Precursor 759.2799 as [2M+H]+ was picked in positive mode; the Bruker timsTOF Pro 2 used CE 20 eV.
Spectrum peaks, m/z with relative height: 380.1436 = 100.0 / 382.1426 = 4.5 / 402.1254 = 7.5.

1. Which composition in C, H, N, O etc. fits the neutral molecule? C21H21N3O2S
2. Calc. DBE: 13
